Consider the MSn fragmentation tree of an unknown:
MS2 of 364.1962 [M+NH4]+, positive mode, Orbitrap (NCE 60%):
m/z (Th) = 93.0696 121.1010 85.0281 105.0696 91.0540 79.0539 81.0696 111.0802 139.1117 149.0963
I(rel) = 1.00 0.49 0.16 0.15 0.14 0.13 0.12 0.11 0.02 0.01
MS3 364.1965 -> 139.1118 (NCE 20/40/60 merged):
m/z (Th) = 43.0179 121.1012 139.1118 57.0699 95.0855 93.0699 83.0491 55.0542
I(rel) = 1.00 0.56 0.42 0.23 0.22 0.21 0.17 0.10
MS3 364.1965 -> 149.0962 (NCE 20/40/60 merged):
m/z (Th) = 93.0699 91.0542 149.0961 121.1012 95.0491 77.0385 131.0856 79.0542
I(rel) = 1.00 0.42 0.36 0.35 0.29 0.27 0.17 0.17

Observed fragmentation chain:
C16H30NO8+ -(C7H15NO7)-> C9H15O+
C16H30NO8+ -(C6H17NO7)-> C10H13O+
Suggest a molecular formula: C16H26O8
Ontology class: Lipids and lipid-like molecules > Prenol lipids > Terpene glycosides
Natural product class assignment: Terpenoids > Monoterpenoids > Acyclic monoterpenoids
Putative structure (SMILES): CC(=CCO)CCC=C(C)C(=O)OC1OC(CO)C(O)C(O)C1O
Name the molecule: [(2S,3R,4S,5S,6R)-3,4,5-trihydroxy-6-(hydroxymethyl)oxan-2-yl] (2E,6E)-8-hydroxy-2,6-dimethylocta-2,6-dienoate
It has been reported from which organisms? Radermachera sinica, Penstemon virens
